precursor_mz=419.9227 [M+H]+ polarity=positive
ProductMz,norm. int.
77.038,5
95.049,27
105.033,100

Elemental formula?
C17H11Br2NO2
Top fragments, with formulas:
105.033 C7H5O+, 95.049 C6H7O+, 77.038 C6H5+
What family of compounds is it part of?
Haloquinolines
Compound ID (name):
Broxaldine
Annotation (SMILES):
Cc1ccc2c(Br)cc(Br)c(OC(=O)c3ccccc3)c2n1
Instrument:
Orbitrap ID-X
Collision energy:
merged NCE 15/20/60
